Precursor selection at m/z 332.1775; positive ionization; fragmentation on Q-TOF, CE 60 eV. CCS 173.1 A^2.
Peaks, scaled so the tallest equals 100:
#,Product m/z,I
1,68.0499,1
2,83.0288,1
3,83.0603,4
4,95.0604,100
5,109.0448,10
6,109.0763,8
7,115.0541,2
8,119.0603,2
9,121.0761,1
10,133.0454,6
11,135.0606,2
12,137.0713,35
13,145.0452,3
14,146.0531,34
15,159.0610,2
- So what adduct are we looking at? [M+H]+
- Suggest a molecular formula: C18H22FN3O2
- Suggested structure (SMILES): Cn1nccc1CCC(=O)NCC1CCOC1c1ccc(F)cc1
